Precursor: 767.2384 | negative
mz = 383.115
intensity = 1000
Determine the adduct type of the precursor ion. [2M-H]-
Enter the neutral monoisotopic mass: 384.1241
Molecular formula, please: C21H21ClN2O3
Instrument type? Bruker timsTOF Pro 2
Energy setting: 20 eV
Collision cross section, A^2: 262.2
